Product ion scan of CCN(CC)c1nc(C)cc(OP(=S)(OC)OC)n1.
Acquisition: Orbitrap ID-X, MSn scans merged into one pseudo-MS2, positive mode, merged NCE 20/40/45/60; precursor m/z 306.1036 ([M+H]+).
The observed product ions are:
(43.0291, 478) (67.0290, 999) (95.0603, 541) (108.0555, 698) (128.9770, 213) (136.0869, 173) (164.1184, 351) (306.1043, 612)
